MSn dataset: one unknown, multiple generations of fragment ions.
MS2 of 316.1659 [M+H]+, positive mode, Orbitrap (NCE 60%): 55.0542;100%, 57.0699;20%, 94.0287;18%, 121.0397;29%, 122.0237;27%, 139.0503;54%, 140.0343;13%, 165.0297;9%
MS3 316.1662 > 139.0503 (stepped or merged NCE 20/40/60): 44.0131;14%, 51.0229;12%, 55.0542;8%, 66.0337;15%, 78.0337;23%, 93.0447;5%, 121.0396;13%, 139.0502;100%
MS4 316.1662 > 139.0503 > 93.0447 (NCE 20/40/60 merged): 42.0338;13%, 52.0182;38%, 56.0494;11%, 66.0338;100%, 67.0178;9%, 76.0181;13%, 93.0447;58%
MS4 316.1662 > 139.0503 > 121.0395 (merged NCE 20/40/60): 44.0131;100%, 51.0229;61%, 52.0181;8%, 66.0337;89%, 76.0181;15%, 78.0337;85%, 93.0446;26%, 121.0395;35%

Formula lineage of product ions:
C17H22N3O3+ -(C11H15NO)-> C6H7N2O2+ -(CH2O2)-> C5H5N2+
C17H22N3O3+ -(C11H15NO)-> C6H7N2O2+ -(H2O)-> C6H5N2O+
What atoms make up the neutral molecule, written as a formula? C17H21N3O3. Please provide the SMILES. CC(C)(C)c1cc(NC(=O)c2ccnc(OCC3CC3)c2)on1.
